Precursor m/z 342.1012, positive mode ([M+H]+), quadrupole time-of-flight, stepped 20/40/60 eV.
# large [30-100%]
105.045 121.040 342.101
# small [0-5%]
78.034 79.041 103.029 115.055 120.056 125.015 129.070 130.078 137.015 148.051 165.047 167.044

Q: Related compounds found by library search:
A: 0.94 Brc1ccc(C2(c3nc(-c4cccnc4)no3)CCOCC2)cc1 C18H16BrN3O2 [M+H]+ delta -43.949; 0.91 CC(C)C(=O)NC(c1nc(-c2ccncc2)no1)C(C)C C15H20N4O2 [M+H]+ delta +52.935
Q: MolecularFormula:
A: C18H16ClN3O2
Q: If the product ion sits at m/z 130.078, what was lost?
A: C8H7ClN3O2
Q: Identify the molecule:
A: 3-{5-[4-(3-chlorophenyl)oxan-4-yl]-1,2,4-oxadiazol-3-yl}pyridine
Q: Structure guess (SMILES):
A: c1cc(Cl)cc(C2(c3nc(-c4cccnc4)no3)CCOCC2)c1
